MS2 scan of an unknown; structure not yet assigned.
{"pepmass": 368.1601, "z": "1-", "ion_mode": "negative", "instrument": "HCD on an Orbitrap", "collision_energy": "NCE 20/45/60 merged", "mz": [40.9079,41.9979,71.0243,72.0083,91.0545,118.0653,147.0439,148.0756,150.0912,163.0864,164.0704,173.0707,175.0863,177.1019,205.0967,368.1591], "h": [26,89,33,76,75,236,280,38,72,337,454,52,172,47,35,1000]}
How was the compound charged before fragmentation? [M-H]-. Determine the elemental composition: C20H23N3O4. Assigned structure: O=C(Cn1nc2c(cc1=O)CCCCC2)NC(Cc1ccccc1)C(=O)O.
